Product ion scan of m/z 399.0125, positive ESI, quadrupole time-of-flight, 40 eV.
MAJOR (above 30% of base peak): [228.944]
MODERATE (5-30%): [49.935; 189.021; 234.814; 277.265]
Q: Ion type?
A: [M+H]+
Q: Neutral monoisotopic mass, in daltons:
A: 398.0048
Q: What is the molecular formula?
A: C14H15BrN4O3S
Q: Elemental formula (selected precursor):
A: C14H16BrN4O3S+
Q: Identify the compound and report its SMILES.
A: COC(=O)NCCCC(=O)Nc1nc(-c2ccc(Br)cn2)cs1
